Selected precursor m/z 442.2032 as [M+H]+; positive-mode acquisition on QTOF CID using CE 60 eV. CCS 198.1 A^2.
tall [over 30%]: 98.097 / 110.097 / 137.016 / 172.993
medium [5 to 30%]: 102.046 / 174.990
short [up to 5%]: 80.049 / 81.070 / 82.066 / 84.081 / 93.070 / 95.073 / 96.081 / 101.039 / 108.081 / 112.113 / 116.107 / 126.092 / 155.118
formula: C22H33Cl2N3O2
smiles: CC(NC(=O)C(C)N1CCC(OCCN2CCCC2)CC1)c1ccc(Cl)cc1Cl
